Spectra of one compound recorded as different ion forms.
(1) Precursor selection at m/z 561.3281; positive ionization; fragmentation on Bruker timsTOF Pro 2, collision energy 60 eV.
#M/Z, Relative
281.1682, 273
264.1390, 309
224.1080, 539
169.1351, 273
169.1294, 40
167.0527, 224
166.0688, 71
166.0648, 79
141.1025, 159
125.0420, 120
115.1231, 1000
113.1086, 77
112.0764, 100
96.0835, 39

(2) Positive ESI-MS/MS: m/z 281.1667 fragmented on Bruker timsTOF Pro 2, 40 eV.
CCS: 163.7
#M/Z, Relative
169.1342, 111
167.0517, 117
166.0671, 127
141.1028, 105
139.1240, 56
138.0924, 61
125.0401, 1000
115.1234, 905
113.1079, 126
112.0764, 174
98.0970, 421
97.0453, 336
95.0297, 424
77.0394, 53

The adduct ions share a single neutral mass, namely 280.1604 from 561.3281 as [2M+H]+; 280.1594 from 281.1667 as [M+H]+.
{"formula": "C15H21FN2O2", "fragments": "from the [2M+H]+ precursor, 224.1080 C12H15FNO2+, 169.1351 C9H17N2O+, 141.1025 C7H13N2O+, 115.1231 C6H15N2+, 112.0764 C6H10NO+", "smiles": "CC1CN(C(=O)CCOc2ccc(F)cc2)CC(C)N1"}
